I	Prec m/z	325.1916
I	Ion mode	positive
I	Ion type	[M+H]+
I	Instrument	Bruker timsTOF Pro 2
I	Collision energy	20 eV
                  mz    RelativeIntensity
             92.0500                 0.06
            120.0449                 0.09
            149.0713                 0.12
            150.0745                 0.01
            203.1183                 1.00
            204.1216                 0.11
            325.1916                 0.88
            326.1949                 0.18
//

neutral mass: 324.1838
candidate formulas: C20H24N2O2 (+1.7 ppm), C15H30FO4P (-6.9 ppm), C17H28N2O2S (-8.7 ppm); 27 CHNOPSFCl formulas within 10 ppm
formula: C20H24N2O2
groups: amide, benzene ring, pyridine, piperidine
smiles: Cc1ccc(C)c(OC2CCN(C(=O)c3cccc(C)n3)CC2)c1
